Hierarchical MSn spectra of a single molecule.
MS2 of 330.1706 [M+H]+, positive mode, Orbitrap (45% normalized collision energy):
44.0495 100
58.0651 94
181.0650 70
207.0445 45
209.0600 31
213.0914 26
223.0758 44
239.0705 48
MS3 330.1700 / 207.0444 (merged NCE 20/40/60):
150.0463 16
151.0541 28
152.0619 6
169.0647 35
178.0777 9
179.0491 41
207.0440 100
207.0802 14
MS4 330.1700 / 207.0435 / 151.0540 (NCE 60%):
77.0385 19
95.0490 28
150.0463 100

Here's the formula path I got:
C19H24NO4+, minus C5H17NO2 gives C14H7O2+, minus C2O2 gives C12H7+
Candidate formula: C19H23NO4. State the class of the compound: Alkaloids and derivatives / Morphinans. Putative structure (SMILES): COC1=CC2C3Cc4ccc(OC)c(O)c4C2(CCN3C)CC1=O. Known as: Sinomenine.
